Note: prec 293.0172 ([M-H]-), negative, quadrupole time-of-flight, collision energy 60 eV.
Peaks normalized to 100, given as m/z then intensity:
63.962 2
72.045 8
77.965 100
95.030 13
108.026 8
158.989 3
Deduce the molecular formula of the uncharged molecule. C10H12ClFN2O3S. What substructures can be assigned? amide; sulfonamide; benzene ring; aryl fluoride; aryl chloride. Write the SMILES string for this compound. CNC(=O)CCNS(=O)(=O)c1ccc(F)cc1Cl.
